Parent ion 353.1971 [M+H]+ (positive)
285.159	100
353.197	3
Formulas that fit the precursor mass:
C16H29FO7 (+0.3 ppm), C20H24N4O2 (-0.3 ppm), C20H32OS2 (+1.0 ppm), C19H28O6 (+3.5 ppm); 20 CHNOPSFCl formulas within 5 ppm
MolecularFormula:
C20H24N4O2
State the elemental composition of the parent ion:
C20H25N4O2+
What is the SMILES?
Cc1oc(-c2ccc(NC(=O)CC(C)(C)C)cc2)nc1Cn1cccn1
Proper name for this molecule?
3,3-DIMETHYL-N-(4-{5-METHYL-4-[(1H-PYRAZOL-1-YL)METHYL]-1,3-OXAZOL-2-YL}PHENYL)BUTANAMIDE
Instrument:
Orbitrap ID-X
Collision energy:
20% (normalized)
